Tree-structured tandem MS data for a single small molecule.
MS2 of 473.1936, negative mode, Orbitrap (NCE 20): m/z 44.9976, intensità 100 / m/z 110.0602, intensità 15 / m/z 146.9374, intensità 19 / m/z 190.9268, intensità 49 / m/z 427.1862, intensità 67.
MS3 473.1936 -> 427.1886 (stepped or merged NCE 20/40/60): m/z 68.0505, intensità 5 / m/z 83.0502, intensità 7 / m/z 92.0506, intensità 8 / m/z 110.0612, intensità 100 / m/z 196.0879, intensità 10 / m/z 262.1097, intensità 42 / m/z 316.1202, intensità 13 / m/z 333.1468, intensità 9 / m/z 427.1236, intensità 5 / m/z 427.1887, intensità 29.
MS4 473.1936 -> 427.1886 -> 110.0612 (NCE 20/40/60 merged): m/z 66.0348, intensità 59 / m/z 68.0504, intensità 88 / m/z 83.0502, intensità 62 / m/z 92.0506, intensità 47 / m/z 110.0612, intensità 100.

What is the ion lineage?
C25H25N6O4- -(CH2O2)-> C24H23N6O2- -(C18H15N5O)-> C6H8NO-
Question: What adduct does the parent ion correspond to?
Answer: [M+HCOO]-
Question: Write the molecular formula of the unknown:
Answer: C24H24N6O2
Question: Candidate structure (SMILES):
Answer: Cc1ccc(CNC(=O)CCc2nnc3c4cc(-c5ccc(C)c(C)c5)nn4ccn23)o1
